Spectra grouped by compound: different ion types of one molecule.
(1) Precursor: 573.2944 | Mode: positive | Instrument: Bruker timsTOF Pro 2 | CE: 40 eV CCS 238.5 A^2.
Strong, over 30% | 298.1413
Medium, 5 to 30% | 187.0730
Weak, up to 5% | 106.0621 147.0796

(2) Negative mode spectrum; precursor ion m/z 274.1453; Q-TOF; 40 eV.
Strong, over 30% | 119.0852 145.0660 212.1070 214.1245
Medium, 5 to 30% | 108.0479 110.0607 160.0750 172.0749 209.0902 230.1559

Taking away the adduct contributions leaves 275.1526 from 573.2944 as [2M+Na]+; 275.1526 from 274.1453 as [M-H]-.
1. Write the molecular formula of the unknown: C16H21NO3
2. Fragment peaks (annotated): from the [2M+Na]+ precursor, 298.1413 C16H21NNaO3+
3. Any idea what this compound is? 1-(2,4,6-trimethylbenzoyl)piperidine-2-carboxylic acid
4. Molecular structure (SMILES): C1CCC(C(=O)O)N(C(=O)c2c(C)cc(C)cc2C)C1
